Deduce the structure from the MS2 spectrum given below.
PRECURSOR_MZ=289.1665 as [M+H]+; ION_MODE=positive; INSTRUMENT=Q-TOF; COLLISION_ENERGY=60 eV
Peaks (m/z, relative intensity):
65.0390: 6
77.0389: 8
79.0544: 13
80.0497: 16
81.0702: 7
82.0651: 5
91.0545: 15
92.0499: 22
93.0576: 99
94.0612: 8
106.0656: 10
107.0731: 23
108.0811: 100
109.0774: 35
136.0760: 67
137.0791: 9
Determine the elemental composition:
C15H20N4O2
Which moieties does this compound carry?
amide; pyridine; pyrazole
Molecular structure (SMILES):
n1c(C)cc(C)n1CC(=O)NCc1c(C)cc(C)[nH]c1=O
